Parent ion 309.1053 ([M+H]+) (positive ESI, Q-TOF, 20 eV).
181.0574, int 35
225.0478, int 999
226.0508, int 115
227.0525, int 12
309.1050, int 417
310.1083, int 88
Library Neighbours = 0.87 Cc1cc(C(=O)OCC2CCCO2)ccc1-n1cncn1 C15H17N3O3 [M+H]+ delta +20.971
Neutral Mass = 308.0972
Candidate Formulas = C15H14F2N2O3 (+2.5 ppm), C14H19ClF2O3 (-3.4 ppm), C13H11F3N6 (-5.5 ppm), C16H21O2PS (-6.4 ppm), C10H20F4N2S2 (-7.7 ppm); 54 CHNOPSFCl formulas within 10 ppm
Formula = C15H14F2N2O3
Rdbe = 9
Smiles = O=C(OC1CCOCC1)c1c[nH]nc1-c1c(F)cccc1F
